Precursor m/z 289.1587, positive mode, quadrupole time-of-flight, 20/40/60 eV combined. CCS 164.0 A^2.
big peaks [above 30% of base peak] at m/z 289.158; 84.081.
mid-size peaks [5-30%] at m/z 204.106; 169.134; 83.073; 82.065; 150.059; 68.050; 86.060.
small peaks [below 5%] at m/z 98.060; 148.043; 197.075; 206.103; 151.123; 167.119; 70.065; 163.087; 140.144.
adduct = [M+H]+
neutral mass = 288.1508
precursor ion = C13H25N2O3S+
fragments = 204.106 C9H18NO2S+, 169.134 C9H17N2O+, 84.081 C5H10N+, 83.073 C5H9N+, 82.065 C5H8N+
diagnostic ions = 84.081 = tetrahydropyridinium (piperidine type)
formula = C13H24N2O3S
rdbe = 3
groups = lactam, sulfonamide, piperidine
smiles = CCCCS(=O)(=O)N1CCCC(N2CCCC2=O)C1
